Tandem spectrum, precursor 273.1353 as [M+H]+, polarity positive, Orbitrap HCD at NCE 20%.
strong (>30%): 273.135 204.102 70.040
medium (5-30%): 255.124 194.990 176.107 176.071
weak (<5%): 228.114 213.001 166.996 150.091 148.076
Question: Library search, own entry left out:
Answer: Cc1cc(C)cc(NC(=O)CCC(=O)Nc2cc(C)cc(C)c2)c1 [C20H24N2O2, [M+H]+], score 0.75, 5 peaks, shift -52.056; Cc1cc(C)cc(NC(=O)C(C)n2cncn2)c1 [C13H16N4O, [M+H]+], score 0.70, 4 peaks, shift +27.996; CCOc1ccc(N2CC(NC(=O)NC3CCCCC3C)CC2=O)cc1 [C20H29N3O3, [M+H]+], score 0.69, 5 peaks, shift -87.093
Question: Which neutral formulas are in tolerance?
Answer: C9H19F3N4S (-0.8 ppm), C8H22Cl2N6 (-1.0 ppm), C11H17FN4O3 (-1.6 ppm), C14H16N4O2 (+2.6 ppm), C10H21FO7 (+3.3 ppm); 10 CHNOPSFCl formulas within 5 ppm
Question: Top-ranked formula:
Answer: C14H16N4O2
Question: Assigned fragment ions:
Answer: 204.102 C12H14NO2+, 176.107 C11H14NO+, 70.040 C2H4N3+
Question: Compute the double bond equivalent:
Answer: 9
Question: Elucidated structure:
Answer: CC(C(=O)N1CCCc2cccc(O)c21)n1cncn1
Question: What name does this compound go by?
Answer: 1-(8-hydroxy-1,2,3,4-tetrahydroquinolin-1-yl)-2-(1H-1,2,4-triazol-1-yl)propan-1-one
